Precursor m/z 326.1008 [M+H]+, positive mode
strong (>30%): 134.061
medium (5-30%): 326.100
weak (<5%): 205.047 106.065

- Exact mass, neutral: 325.0926
- Proposed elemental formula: C16H14F3NO3
- Proposed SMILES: NC(=O)c1cccc(COc2ccccc2OCC(F)(F)F)c1
- Instrument: Bruker timsTOF Pro 2
- Collision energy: 20 eV
- Collision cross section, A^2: 166.0
